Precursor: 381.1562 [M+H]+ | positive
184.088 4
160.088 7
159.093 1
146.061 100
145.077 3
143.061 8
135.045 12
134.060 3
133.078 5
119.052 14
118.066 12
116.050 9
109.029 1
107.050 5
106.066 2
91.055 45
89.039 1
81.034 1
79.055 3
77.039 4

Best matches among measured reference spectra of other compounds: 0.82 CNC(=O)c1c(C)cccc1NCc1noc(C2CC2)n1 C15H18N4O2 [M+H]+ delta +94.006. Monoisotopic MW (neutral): 380.1485. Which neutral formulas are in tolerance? C20H20N4O4 (+1.2 ppm), C10H18F2N10O4 (+2.3 ppm), C15H21ClN8O2 (+3.5 ppm); 109 CHNOPSFCl formulas within 10 ppm. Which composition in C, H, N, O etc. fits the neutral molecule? C20H20N4O4. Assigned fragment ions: 146.061 C9H8NO+, 135.045 C8H7O2+, 119.052 C8H7O+, 118.066 C8H8N+, 91.055 C7H7+. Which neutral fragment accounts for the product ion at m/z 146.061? C11H13N3O3. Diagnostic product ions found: 77.039 = phenyl. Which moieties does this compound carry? amide, aniline nitrogen, benzene ring. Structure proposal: CNC(=O)c1cc(C)ccc1NCc1noc(C2COc3ccccc3O2)n1. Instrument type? Bruker timsTOF Pro 2. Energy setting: 60 eV. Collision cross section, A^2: 182.0.
